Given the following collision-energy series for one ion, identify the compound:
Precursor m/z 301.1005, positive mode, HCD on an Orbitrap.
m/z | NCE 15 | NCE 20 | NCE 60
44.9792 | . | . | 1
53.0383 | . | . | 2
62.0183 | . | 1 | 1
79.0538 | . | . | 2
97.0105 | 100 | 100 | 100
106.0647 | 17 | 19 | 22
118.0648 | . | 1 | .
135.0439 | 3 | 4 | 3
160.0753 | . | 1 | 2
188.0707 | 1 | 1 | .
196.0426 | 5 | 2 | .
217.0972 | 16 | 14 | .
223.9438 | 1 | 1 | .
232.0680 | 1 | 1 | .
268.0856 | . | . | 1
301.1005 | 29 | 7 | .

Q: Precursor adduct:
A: [M+H]+
Q: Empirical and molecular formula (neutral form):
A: C16H16N2O2S
Q: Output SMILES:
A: O=C(NCc1cccs1)C1CC(=O)N(c2ccccc2)C1
